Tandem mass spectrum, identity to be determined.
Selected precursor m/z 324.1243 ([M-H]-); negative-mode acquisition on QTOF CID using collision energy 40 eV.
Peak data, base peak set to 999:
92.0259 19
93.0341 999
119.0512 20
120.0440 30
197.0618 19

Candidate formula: C19H19NO4. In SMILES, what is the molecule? O=C(O)c1cccc(C(=O)N2CCC(Oc3ccccc3)CC2)c1.
